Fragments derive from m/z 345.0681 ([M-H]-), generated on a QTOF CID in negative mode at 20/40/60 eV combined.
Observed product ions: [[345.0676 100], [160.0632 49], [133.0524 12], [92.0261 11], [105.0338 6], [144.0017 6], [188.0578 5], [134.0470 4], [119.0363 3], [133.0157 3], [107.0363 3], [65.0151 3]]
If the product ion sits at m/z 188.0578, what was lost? C7H5ClFN
Molecular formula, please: C15H12ClFN6O
In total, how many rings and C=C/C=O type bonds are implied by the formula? 12
Output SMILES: O=C1C(Nc2ncnc3[nH]ncc23)CCN1c1ccc(F)c(Cl)c1
